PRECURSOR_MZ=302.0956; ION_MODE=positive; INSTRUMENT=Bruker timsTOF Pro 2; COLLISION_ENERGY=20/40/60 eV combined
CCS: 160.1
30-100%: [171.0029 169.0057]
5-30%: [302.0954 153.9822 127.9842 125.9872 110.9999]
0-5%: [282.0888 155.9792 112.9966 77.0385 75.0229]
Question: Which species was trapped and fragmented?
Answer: [M+H]+
Question: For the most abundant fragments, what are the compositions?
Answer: 282.0888 C14H17ClNO3+; 125.9872 C6H3ClO+; 110.9999 C6H4Cl+; 77.0385 C6H5+; 75.0229 C6H3+
Question: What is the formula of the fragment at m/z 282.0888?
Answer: C14H17ClNO3+
Question: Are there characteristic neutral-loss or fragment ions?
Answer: 77.0385 = phenyl
Question: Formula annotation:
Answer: C14H17ClFNO3
Question: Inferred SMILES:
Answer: C(=O)(c1c(Cl)cccc1OC)N1CCCC(F)(CO)C1
